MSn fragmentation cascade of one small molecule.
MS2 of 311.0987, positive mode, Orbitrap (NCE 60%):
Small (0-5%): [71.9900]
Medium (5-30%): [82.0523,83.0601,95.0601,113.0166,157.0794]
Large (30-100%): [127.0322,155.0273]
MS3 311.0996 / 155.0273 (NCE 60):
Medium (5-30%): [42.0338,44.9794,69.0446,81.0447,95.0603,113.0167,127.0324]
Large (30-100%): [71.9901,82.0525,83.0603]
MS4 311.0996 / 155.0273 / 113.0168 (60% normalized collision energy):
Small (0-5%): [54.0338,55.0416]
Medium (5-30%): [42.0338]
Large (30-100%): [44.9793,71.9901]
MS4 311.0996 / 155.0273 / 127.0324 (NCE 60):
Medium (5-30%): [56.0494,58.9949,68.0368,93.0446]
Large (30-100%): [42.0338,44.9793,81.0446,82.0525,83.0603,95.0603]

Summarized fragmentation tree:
C13H19N4OS2+, minus C7H12N2S gives C6H7N2OS+, minus C2H2O gives C4H5N2S+
C13H19N4OS2+, minus C7H12N2S gives C6H7N2OS+, minus CO gives C5H7N2S+
ADDUCT: [M+H]+
FORMULA: C13H18N4OS2
SMILES: c1cnc(SCC(=O)Nc2nc(C(C)(C)C)cs2)n1C
